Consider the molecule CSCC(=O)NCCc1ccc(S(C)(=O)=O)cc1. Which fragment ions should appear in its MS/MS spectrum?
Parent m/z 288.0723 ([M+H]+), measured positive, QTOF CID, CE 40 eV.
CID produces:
61.0112	3	C2H5S+
77.0388	5	C6H5+
91.0540	8	C7H7+
93.0703	11	C7H9+
103.0545	11	C8H7+
104.0621	38	C8H8+
121.0651	100
183.0477	42	C9H11O2S+
Ion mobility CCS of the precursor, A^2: 161.1
